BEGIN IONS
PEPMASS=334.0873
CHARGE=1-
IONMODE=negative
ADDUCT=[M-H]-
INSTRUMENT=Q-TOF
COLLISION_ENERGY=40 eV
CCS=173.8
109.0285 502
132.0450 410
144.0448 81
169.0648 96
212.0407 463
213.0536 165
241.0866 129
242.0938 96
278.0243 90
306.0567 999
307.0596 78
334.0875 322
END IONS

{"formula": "C15H17N3O4S", "groups": "sulfonamide, benzene ring", "smiles": "CCOc1cncc(NS(=O)(=O)c2cccc3c2OCCC3)n1"}
